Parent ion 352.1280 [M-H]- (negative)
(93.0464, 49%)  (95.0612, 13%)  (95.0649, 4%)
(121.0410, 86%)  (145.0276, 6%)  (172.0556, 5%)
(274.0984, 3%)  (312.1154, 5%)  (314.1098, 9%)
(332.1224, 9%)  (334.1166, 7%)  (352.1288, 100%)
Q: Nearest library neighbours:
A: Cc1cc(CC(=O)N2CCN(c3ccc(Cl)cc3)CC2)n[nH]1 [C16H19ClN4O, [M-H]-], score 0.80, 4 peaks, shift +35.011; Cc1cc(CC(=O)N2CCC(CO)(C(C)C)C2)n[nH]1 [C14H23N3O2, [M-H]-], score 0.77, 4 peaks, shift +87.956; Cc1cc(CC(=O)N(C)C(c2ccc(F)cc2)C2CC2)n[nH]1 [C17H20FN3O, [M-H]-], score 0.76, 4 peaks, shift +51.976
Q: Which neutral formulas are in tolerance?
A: C17H18F3N3O2 (+0.5 ppm), C12H21F6N3S (-2.2 ppm), C15H29ClNO2PS (+2.2 ppm), C19H19N3O4 (-6.5 ppm); 66 CHNOPSFCl formulas within 10 ppm
Q: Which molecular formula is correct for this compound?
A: C17H18F3N3O2
Q: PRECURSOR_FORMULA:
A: C17H17F3N3O2-
Q: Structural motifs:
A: amide, alcohol, benzene ring, pyrrolidine, imidazole, trifluoromethyl
Q: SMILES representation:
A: Cc1[nH]cnc1CC(=O)N1CC(O)CC1c1ccccc1C(F)(F)F
Q: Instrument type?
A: Bruker timsTOF Pro 2
Q: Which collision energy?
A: 20/40/60 eV combined
Q: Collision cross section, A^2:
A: 181.5
